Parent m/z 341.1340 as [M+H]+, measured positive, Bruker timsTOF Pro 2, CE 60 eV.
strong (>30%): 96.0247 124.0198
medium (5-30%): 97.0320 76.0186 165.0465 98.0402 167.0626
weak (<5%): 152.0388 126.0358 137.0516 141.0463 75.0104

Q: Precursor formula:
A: C16H22FN2O3S+
Q: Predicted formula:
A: C16H21FN2O3S
Q: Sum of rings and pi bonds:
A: 7
Q: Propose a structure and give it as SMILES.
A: C1CCCCC1N(C(=O)c1cncc(F)c1)C1CCS(=O)(=O)C1
Q: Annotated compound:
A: N-cyclohexyl-N-(1,1-dioxo-1lambda6-thiolan-3-yl)-5-fluoropyridine-3-carboxamide
